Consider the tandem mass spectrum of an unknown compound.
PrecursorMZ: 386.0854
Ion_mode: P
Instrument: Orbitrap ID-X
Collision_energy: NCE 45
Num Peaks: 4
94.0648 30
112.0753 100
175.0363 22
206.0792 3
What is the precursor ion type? [M+Na]+
What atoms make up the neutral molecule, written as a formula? C16H15F2N5OS
SMILES: Cn1ncc(C(=O)NCCc2nc(-c3ccccn3)cs2)c1C(F)F
